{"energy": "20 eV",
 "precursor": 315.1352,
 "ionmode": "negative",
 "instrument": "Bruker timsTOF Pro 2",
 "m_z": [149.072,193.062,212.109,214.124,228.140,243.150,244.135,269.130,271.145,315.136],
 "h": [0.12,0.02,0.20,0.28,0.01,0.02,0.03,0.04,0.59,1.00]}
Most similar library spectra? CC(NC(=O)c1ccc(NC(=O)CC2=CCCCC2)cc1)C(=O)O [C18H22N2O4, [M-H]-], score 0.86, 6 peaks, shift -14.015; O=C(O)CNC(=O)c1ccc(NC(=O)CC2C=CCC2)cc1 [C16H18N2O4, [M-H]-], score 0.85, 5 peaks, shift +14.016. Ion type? [M-H]-. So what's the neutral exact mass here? 316.1423. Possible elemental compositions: C17H20N2O4 (+0.5 ppm), C15H25FN2S2 (-5.8 ppm), C12H26FO6P (-8.3 ppm), C12H26F2N2OS2 (-9.4 ppm); 47 CHNOPSFCl formulas within 10 ppm. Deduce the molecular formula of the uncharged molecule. C17H20N2O4. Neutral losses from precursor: CO2 (carbon dioxide) to 271.145. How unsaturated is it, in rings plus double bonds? 9. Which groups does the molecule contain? carboxylic acid; amide; benzene ring. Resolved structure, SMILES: O=C(O)CNC(=O)c1ccc(NC(=O)CC2=CCCCC2)cc1.
